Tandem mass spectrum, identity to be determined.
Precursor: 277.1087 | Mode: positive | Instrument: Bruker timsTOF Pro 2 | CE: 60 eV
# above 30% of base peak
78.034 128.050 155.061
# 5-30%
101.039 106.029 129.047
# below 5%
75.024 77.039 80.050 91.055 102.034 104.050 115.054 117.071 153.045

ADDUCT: [M+H]+
NEUTRAL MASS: 276.1011
PRECURSOR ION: C16H13N4O+
FRAGMENTS: 155.061 C10H7N2+, 153.045 C10H5N2+, 106.029 C6H4NO+, 80.050 C5H6N+, 78.034 C5H4N+
FORMULA: C16H12N4O
RDBE: 13
GROUPS: amide; pyridine
SMILES: O=C(Nc1ccc(-c2ccccn2)cn1)c1cccnc1
